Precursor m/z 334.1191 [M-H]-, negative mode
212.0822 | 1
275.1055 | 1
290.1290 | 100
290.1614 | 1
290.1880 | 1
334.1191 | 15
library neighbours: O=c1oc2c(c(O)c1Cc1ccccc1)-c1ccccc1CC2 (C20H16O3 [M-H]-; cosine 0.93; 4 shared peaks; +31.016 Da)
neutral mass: 335.1270
formula: C19H17N3O3
smiles: CC(NC(=O)c1ccccc1C(=O)O)c1ccc(-n2ccnc2)cc1
name: N-[1-(4-Imidazol-1-yl-phenyl)-ethyl]-phthalamic acid
instrument: Orbitrap ID-X
collision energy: NCE 20
